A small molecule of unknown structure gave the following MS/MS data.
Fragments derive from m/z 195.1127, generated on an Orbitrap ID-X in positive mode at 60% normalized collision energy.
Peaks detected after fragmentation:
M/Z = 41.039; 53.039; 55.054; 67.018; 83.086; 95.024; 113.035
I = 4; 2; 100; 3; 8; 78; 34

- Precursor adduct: [M+H]+
- Formula: C10H14N2O2
- Substructures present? carboxylic acid, pyrazole
- Suggested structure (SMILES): O=C(O)c1ccn(C2CCCCC2)n1
- Compound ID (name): 1-cyclohexyl-1H-pyrazole-3-carboxylic acid
